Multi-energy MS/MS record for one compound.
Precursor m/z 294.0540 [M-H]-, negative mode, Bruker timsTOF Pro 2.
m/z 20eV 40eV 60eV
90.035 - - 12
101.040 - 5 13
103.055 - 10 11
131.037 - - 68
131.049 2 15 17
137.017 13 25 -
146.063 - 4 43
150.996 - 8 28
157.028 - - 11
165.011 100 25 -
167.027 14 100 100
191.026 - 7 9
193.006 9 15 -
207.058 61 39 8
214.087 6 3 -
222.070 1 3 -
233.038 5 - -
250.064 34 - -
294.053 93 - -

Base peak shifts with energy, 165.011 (C9H6ClO-) first, then 167.027 (C9H8ClO-) at the top of the ramp.
{"formula": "C14H14ClNO4", "smiles": "Cc1c(C(=O)NC(C)(C)C(=O)O)oc2c(Cl)cccc12"}
